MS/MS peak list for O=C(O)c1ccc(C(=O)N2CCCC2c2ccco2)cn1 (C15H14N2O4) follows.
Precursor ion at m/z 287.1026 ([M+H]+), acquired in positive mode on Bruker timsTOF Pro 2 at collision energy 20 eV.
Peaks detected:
- below 5%: 121.0658, 150.0186, 214.0912, 219.0761, 259.1081
- 5-30%: 136.0764, 164.0712, 172.0399, 184.0640, 218.0450, 224.0948
- above 30% of base peak: 144.0447, 212.0948, 241.0973, 269.0918, 287.1026
